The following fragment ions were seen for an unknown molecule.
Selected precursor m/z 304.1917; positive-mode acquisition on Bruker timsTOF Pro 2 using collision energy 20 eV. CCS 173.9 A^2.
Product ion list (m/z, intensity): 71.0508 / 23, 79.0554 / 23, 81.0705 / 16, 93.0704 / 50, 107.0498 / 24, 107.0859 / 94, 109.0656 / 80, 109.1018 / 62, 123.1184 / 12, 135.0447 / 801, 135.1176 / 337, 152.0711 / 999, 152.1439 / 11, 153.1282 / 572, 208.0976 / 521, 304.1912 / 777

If [M+H]+ is correct, the neutral compound is 304.1917 - 1.0073 = 303.1844 Da.
At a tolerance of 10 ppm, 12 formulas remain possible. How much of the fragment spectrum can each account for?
C11H25N7OS +1.0 ppm, 71%
C18H25NO3 +3.2 ppm, 98%
C13H26ClN5O +6.1 ppm, 98%
C12H26N5O2P +6.6 ppm, 77%
C11H22FN7O2 +8.3 ppm, 77%
Result: C18H25NO3 (+3.2 ppm, RDBE 7). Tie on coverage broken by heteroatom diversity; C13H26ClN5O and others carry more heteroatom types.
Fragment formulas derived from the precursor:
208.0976 C11H14NO3+, loss of C7H12
153.1282 C10H17O+, loss of C8H9NO2
152.0711 C8H10NO2+, loss of C10H16O
135.1176 C10H15+, loss of C8H11NO3
135.0447 C8H7O2+, loss of C10H19NO
109.0656 C7H9O+, loss of C11H17NO2
107.0859 C8H11+, loss of C10H15NO3
Observed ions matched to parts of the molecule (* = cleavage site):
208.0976 *OCCC(*)NC(=O)c1cc(O)ccc1C
153.1282 *C1CCOC2(CCCCC2)C1
152.0711 *NC(=O)c1cc(O)ccc1C
135.0447 *C(=O)c1cc(O)ccc1C
The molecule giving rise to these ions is Cc1ccc(O)cc1C(=O)NC1CCOC2(CCCCC2)C1 (C18H25NO3).
Spatial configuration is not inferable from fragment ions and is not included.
